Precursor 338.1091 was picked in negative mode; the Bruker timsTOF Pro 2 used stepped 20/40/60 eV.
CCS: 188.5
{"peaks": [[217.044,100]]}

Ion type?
[M-H]-
Possible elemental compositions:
C12H21NO10 (-0.5 ppm), C17H17N5OS (+2.9 ppm), C9H21N7O3S2 (+4.9 ppm); 65 CHNOPSFCl formulas within 10 ppm
State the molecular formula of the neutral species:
C17H17N5OS
Annotated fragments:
217.044 C11H9N2OS-
Identify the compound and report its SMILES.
Cc1c(-c2ccccc2)[nH]c(SCc2nc(C3CC3)n[nH]2)nc1=O
